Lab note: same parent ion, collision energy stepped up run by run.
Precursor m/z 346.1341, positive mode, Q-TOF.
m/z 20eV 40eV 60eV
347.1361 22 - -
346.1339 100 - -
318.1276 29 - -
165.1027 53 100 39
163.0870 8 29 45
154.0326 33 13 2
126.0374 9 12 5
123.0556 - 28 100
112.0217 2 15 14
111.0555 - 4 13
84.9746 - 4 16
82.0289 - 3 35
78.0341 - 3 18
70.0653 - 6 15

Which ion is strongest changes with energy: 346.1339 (C16H20N5O2S+) at the low end, 123.0556 (C6H7N2O+) at the high end.
ADDUCT	[M+H]+
FRAGMENTS	165.1027 C9H13N2O+; 163.0870 C9H11N2O+; 123.0556 C6H7N2O+; 82.0289 C4H4NO+; 78.0341 C5H4N+; 70.0653 C4H8N+
FORMULA	C16H19N5O2S
NAME	2-(pyrrolidin-1-yl)-3-{[1-(1,2,3-thiadiazole-4-carbonyl)pyrrolidin-3-yl]oxy}pyridine
SMILES	O=C(c1csnn1)N1CCC(Oc2cccnc2N2CCCC2)C1
